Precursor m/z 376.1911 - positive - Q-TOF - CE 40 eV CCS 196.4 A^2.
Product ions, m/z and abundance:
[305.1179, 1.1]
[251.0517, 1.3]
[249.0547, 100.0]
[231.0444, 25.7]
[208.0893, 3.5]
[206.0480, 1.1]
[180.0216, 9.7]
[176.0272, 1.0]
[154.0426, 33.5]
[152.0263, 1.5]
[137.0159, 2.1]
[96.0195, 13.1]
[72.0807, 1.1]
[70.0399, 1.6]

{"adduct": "[M+H]+", "formula": "C19H26ClN5O", "smiles": "CC(C)(C)n1cnc(C(=O)NCC(c2cccc(Cl)c2)N2CCCC2)n1"}
